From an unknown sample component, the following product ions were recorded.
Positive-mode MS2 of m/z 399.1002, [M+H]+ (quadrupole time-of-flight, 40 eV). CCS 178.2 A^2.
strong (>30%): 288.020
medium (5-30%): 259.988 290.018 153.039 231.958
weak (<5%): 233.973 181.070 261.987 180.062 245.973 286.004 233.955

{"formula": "C17H21BrF2N4", "smiles": "Cn1ccc(CNCc2c(Br)cc(F)c(F)c2N2CCCCC2)n1"}
